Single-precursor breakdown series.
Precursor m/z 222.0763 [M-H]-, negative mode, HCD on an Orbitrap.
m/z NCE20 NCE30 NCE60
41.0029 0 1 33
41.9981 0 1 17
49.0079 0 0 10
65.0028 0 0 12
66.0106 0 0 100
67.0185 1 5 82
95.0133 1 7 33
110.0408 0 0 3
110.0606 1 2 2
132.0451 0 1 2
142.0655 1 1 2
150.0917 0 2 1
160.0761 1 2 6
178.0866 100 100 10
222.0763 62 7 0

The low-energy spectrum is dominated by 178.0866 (C10H12NO2-), the high-energy spectrum by 66.0106 (C4H2O-).
1. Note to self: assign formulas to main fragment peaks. 178.0866 C10H12NO2-, 95.0133 C5H3O2-, 67.0185 C4H3O-, 66.0106 C4H2O-, 65.0028 C4HO-, 41.9981 CNO-, 41.0029 C2HO-
2. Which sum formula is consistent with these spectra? C11H13NO4
3. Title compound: 1-(furan-2-carbonyl)piperidine-2-carboxylic acid
4. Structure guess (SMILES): O=C(O)C1CCCCN1C(=O)c1ccco1
